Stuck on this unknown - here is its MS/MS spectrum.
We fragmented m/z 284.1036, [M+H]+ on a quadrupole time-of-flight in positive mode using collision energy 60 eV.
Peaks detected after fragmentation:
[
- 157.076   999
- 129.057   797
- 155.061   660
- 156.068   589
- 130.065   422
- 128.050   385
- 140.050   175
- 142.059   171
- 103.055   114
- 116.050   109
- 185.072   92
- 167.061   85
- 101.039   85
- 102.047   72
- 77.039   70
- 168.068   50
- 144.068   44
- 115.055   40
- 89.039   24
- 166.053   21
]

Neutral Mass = 283.0957
Precursor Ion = C15H14N3O3+
Fragments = 157.076 C10H9N2+; 155.061 C10H7N2+; 129.057 C9H7N+
Diagnostic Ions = 77.039 = phenyl
Formula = C15H13N3O3
Rdbe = 11
Groups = amide, benzene ring, pyridine
Smiles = Cc1cc(OCC(=O)Nc2cccc3cccnc23)no1
